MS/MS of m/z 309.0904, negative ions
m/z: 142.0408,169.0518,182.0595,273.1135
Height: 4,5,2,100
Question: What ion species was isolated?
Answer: [M+Cl]-
Question: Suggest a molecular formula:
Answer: C17H14N4
Question: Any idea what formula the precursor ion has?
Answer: C17H14ClN4-
Question: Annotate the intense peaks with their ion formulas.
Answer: 273.1135 C17H13N4-, 169.0518 C9H5N4-, 142.0408 C8H4N3-
Question: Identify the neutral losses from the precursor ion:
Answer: ClH (hydrogen chloride) to 273.1135
Question: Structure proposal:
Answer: N#Cc1ccc2ncnc(NCCc3ccccc3)c2c1
Question: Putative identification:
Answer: Senexin A
Question: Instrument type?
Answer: Orbitrap ID-X
Question: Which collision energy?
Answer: merged NCE 15/20/60
